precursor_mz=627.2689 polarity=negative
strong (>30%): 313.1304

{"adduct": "[2M-H]-", "formula": "C16H18N4O3", "instrument": "Bruker timsTOF Pro 2", "collision_energy": "20 eV", "ccs": "244.8"}
